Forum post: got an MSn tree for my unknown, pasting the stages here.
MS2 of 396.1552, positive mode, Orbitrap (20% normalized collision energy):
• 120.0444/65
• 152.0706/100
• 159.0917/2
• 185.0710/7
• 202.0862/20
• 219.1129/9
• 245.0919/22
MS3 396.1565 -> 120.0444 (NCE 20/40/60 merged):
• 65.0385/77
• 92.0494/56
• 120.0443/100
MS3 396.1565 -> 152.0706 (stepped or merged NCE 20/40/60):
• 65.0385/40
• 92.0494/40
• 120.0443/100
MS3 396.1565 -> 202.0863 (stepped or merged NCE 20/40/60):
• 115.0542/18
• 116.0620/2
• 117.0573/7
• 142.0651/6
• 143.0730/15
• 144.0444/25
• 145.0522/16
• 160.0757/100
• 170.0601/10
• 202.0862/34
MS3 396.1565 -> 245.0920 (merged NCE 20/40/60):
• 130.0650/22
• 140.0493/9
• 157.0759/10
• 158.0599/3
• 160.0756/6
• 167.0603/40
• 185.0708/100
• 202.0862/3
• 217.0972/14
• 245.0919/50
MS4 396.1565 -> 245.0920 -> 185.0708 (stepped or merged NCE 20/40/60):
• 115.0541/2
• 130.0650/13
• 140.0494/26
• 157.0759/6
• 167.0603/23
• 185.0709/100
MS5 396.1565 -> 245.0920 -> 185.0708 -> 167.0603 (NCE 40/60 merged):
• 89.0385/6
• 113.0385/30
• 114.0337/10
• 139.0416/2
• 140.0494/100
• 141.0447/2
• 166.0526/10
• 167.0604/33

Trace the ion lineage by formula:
C21H22N3O5+ -(C14H16N2O4)-> C7H6NO+
C21H22N3O5+ -(C13H12N2O3)-> C8H10NO2+
C21H22N3O5+ -(C9H10N2O3)-> C12H12NO2+
C21H22N3O5+ -(C8H9NO2)-> C13H13N2O3+ -(C2H4O2)-> C11H9N2O+ -(H2O)-> C11H7N2+
ADDUCT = [M+H]+
FORMULA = C21H21N3O5
CLASS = Carboxylic acids and derivatives
SMILES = COC(=O)c1ccccc1NC(=O)NC(Cc1c[nH]c2ccccc12)C(=O)OC
